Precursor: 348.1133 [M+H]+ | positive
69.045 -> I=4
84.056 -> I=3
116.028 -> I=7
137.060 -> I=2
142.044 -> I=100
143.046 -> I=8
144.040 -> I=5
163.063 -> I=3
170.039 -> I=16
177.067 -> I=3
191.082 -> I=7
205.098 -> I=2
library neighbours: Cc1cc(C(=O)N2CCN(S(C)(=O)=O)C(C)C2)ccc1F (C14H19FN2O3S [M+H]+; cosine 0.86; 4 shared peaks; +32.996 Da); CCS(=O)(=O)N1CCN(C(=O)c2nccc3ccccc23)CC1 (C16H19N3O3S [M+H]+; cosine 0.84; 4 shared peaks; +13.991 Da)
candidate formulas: C13H24Cl2FNO4 (-1.8 ppm), C15H17N5O3S (+2.3 ppm), C9H19F2N5O5S (-4.2 ppm), C15H14FN5O4 (+8.8 ppm); 81 CHNOPSFCl formulas within 10 ppm
formula: C15H17N5O3S
fragments: 191.082 C10H11N2O2+, 142.044 C5H8N3S+, 116.028 C3H6N3S+, 69.045 C3H5N2+
smiles: COc1ccc(-c2noc(C(C)Sc3nncn3C)n2)cc1OC
name: 3-(3,4-dimethoxyphenyl)-5-{1-[(4-methyl-4H-1,2,4-triazol-3-yl)sulfanyl]ethyl}-1,2,4-oxadiazole
instrument: Bruker timsTOF Pro 2
collision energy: 40 eV
ccs: 184.1
